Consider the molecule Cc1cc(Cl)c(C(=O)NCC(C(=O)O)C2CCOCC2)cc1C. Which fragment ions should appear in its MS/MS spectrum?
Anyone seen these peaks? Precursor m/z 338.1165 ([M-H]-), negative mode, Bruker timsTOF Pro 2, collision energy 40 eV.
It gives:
n,M/Z,Intensity
1,125.0602,3
2,143.0725,41
3,155.0736,18
4,182.0397,100
5,338.1161,8
Ion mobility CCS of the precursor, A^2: 186.5
